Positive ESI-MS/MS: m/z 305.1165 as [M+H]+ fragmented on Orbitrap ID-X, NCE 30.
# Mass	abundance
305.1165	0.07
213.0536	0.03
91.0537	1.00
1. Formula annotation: C15H17ClN4O
2. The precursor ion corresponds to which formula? C15H18ClN4O+
3. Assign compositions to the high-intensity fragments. 213.0536 C8H10ClN4O+, 91.0537 C7H7+
4. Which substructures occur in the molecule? tertiary amine, benzene ring, piperazine, aryl chloride
5. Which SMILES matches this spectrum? O=c1[nH]ncc(N2CCN(Cc3ccccc3)CC2)c1Cl
